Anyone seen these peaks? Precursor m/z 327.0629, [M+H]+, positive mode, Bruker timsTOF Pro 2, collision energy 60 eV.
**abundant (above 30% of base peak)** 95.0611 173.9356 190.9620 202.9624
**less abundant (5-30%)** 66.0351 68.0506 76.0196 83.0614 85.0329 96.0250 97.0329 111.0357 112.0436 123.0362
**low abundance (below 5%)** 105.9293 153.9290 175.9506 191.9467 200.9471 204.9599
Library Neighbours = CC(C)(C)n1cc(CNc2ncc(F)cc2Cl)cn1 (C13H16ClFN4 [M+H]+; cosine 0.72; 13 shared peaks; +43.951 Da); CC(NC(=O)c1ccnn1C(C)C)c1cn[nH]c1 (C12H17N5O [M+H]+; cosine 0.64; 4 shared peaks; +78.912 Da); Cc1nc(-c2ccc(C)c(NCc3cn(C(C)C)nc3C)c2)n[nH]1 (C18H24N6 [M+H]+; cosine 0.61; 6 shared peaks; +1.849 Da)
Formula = C13H16BrFN4
Name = 3-bromo-5-fluoro-N-{[3-methyl-1-(propan-2-yl)-1H-pyrazol-4-yl]methyl}pyridin-2-amine
Smiles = n1cc(F)cc(Br)c1NCc1cn(C(C)C)nc1C
